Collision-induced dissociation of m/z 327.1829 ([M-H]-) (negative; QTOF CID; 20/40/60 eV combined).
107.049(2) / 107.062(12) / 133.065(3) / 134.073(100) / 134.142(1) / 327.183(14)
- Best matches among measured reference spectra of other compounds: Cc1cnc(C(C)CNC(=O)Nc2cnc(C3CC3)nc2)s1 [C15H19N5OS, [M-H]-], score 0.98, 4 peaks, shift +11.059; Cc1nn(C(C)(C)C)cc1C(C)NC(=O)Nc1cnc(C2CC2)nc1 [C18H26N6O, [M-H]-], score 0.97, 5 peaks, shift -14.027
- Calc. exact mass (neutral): 328.1899
- What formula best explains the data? C18H24N4O2
- Which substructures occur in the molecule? urea; pyrimidine
- Canonical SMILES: C(=O)(Nc1cnc(C2CC2)nc1)NC1C2CCOC2C12CCCC2
